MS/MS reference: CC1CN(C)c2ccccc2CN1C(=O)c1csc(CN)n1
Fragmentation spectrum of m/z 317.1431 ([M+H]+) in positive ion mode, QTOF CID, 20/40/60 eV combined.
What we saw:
"peak_mz","RelativeIntensity","Annotation"
"160.1131","999","C11H14N+"
"145.0891","499","C10H11N+"
"198.0705","468","C8H12N3OS+"
"317.1439","332","C16H21N4OS+"
"144.0815","294","C10H10N+"
"141.0198","250",""
"181.0439","164","C8H9N2OS+"
"111.9858","144","C4H2NOS+"
"140.0285","109","C5H6N3S+"
"111.0018","92","C4H3N2S+"
Ion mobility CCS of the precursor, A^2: 171.0
